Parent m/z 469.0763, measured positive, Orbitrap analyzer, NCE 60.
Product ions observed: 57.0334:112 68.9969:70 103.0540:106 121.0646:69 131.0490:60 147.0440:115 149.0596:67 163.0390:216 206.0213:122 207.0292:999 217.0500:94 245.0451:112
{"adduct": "[M+H]+", "formula": "C23H16O11", "smiles": "O=C(O)c1cc(=O)c2c(OCC(O)COc3cccc4oc(C(=O)O)cc(=O)c34)cccc2o1", "name": "cromolyn"}
